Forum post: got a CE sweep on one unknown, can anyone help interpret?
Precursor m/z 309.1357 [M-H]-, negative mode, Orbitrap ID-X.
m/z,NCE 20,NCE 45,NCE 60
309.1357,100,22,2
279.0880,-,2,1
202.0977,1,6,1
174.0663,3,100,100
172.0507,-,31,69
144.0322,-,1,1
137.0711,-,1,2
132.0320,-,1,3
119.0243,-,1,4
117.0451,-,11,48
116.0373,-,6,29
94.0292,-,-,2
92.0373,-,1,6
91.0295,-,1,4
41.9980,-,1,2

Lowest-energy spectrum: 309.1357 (C17H17N4O2-) on top. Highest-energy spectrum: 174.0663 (C9H8N3O-) on top.
FRAGMENTS: 174.0663 C9H8N3O-, 172.0507 C9H6N3O-, 117.0451 C7H5N2-, 116.0373 C7H4N2-
FORMULA: C17H18N4O2
SMILES: CCOc1ncccc1CN(C)C(=O)c1ccc2nc[nH]c2c1
NAME: N-[(2-ETHOXYPYRIDIN-3-YL)METHYL]-N-METHYL-1H-1,3-BENZODIAZOLE-5-CARBOXAMIDE
